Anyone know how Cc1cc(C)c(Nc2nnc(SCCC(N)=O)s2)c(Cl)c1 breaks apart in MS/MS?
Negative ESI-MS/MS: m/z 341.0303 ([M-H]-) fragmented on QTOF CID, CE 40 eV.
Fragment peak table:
179.038:100 89.947:23 202.044:20 211.010:3
CCS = 174.8
